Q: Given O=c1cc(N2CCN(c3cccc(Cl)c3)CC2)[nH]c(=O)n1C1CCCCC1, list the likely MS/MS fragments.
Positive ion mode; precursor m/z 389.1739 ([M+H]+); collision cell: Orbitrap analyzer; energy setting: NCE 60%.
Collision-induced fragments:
154.0609,1.000(C6H8N3O2+) 180.0768,0.647(C8H10N3O2+) 154.0418,0.576(C8H9ClN+) 111.0550,0.343(C5H7N2O+) 119.0727,0.316(C8H9N+) 137.0707,0.222(C7H9N2O+) 70.0284,0.118 118.0648,0.083(C8H8N+) 70.0648,0.077(C4H8N+) 109.0758,0.071(C6H9N2+) 197.0841,0.057(C10H14ClN2+) 182.0368,0.050
